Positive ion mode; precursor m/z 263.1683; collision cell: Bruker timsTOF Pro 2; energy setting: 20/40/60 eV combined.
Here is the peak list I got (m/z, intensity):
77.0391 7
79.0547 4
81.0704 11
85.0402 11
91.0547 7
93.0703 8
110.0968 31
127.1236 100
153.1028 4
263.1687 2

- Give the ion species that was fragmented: [M+H]+
- Composition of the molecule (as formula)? C11H20F2N4O
- Structure, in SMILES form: NCC(F)(F)CNC(=O)N1CC(N)C2(CCC2)C1
